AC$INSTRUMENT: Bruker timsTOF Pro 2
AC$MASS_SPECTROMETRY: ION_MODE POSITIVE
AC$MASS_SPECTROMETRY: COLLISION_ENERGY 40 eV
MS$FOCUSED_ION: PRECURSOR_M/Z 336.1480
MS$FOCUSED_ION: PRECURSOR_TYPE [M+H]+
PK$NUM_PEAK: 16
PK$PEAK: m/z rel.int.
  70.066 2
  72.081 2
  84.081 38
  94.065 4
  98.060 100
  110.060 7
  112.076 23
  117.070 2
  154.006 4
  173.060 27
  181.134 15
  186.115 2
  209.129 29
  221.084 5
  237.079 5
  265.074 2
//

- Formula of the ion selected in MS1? C17H23ClN3O2+
- What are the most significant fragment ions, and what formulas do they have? 209.129 C11H17N2O2+, 181.134 C10H17N2O+, 112.076 C6H10NO+, 98.060 C5H8NO+, 84.081 C5H10N+
- Which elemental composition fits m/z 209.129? C11H17N2O2+
- Suggest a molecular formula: C17H22ClN3O2
- Determine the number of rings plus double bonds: 8
- Anyone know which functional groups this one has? amide, urea, benzene ring, piperidine, pyrrolidine, aryl chloride
- In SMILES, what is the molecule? O=C(Nc1cccc(Cl)c1)C1CCCN(C(=O)N2CCCC2)C1
